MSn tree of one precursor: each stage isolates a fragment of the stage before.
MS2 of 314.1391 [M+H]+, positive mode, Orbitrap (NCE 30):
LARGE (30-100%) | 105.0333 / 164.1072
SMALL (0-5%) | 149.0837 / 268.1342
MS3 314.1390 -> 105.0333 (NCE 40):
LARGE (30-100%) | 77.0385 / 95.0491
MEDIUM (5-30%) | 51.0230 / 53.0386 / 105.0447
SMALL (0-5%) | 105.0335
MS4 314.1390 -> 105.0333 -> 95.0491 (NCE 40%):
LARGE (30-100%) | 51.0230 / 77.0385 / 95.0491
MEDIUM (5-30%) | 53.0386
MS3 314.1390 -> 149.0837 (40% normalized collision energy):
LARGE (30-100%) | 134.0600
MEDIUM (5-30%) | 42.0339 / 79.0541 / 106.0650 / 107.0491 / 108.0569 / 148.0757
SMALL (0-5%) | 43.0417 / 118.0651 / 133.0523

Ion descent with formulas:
C18H20NO4+ -(C11H15NO3)-> C7H5O+
C18H20NO4+ -(C9H9O3)-> C9H11NO+
Question: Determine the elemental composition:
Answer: C18H19NO4
Question: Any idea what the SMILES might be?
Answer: COc1ccccc1CC(C(=O)O)N(C)C(=O)c1ccccc1
